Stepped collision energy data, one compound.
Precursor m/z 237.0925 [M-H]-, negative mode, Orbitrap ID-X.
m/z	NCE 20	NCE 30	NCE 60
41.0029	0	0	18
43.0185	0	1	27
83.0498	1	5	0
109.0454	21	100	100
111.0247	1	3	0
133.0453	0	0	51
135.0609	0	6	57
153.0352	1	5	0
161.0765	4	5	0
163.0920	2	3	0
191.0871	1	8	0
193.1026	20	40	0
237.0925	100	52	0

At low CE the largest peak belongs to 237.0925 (C13H14FO3-); by high CE, 109.0454 (C7H6F-) is largest.
1. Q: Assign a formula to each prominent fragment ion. 193.1026 C12H14FO-, 135.0609 C9H8F-, 133.0453 C9H6F-, 109.0454 C7H6F-, 43.0185 C2H3O-, 41.0029 C2HO-
2. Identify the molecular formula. C13H15FO3
3. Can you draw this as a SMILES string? O=C(O)C1(Cc2ccc(F)cc2)CCCCO1
4. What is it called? 2-[(4-fluorophenyl)methyl]oxane-2-carboxylic acid
